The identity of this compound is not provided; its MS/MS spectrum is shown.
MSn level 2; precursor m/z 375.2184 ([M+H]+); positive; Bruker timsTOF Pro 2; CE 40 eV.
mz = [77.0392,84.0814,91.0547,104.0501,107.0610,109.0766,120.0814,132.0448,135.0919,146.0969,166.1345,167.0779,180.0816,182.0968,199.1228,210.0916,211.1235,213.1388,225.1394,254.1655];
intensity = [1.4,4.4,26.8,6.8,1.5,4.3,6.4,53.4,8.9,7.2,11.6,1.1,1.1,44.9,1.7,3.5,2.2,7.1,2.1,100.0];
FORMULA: C23H26N4O
SMILES: Cn1cc(C2CCN(C(C(=O)Nc3ccccc3)c3ccccc3)CC2)cn1
NAME: 2-[4-(1-methyl-1H-pyrazol-4-yl)piperidin-1-yl]-N,2-diphenylacetamide
